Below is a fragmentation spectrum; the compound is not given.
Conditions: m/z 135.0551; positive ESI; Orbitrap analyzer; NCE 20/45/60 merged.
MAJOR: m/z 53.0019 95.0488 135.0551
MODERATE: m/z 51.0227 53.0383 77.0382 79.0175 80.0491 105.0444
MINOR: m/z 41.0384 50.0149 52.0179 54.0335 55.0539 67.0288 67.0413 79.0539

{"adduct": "[M+H-H2O]+", "neutral_mass": "152.0586", "formula": "C7H8N2O2", "smiles": "O=C(O)c1cc2n(n1)CCC2"}
